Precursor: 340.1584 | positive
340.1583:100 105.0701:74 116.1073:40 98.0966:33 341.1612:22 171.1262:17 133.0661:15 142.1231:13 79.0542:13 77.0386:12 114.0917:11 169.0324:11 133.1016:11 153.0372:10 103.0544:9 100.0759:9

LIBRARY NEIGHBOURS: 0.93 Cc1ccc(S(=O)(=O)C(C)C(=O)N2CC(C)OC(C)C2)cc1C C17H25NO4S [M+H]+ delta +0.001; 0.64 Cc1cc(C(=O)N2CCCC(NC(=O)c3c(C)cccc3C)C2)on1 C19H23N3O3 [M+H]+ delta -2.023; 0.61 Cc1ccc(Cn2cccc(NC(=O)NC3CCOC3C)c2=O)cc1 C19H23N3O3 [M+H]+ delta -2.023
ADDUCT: [M+H]+
CANDIDATE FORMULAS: C17H25NO4S (+2.0 ppm), C15H28ClFNO2P (-5.6 ppm), C10H17F4N9 (-9.4 ppm), C13H27ClN3O3P (+9.6 ppm); 42 CHNOPSFCl formulas within 10 ppm
FORMULA: C17H25NO4S
PRECURSOR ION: C17H26NO4S+
DIAGNOSTIC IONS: 100.0759 = methylene-morpholinium; 77.0386 = phenyl
NAME: 2-(2,4-dimethylbenzenesulfonyl)-1-(2,6-dimethylmorpholin-4-yl)propan-1-one
SMILES: CC(C(=O)N1CC(C)OC(C)C1)S(=O)(=O)c1ccc(C)cc1C
INSTRUMENT: Bruker timsTOF Pro 2
COLLISION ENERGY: stepped 20/40/60 eV
CCS: 174.3
